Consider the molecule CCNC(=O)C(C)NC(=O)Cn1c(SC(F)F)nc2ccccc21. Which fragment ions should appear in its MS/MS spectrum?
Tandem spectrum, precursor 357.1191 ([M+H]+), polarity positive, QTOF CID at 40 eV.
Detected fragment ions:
mz_array <- c(119.0613, 131.0613, 146.0721, 157.0979, 162.0253, 163.0332, 172.0872, 174.0670, 190.0201, 191.0282, 200.0823, 201.0298, 213.0300, 241.0248, 264.0613, 284.0670)
intensity_array <- c(4, 29, 2, 4, 3, 100, 2, 3, 6, 47, 3, 3, 35, 9, 3, 42)
annotation <- c(NA, NA, NA, "C7H13N2O2+", NA, NA, "C10H10N3+", NA, NA, NA, "C11H10N3O+", "C8H7F2N2S+", "C9H7F2N2S+", "C10H7F2N2OS+", NA, "C12H12F2N3OS+")
CCS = 182.6
